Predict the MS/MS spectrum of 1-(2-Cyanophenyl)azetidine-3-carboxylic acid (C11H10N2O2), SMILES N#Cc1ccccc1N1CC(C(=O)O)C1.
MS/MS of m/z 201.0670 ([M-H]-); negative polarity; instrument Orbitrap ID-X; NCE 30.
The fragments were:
41.003:999[C2HO-] 157.077:277[C10H9N2-] 102.035:226[C7H4N-] 71.014:177[C3H3O2-] 171.056:176[C10H7N2O-] 117.046:161[C7H5N2-] 116.038:93[C7H4N2-] 130.066:74[C9H8N-] 141.046:37[C9H5N2-] 201.067:29[C11H9N2O2-] 155.061:25[C10H7N2-]
